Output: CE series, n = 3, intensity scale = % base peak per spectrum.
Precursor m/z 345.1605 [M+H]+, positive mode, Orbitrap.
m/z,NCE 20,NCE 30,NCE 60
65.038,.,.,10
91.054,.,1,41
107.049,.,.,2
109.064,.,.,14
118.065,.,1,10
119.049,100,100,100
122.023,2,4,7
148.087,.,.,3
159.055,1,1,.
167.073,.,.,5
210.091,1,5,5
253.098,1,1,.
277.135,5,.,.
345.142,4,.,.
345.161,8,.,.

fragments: 119.049 C8H7O+, 91.054 C7H7+, 65.038 C5H5+
formula: C22H20N2O2
smiles: C1(c2ccco2)CC(c2ccc(C)cc2)=NN1C(=O)c1ccccc1C
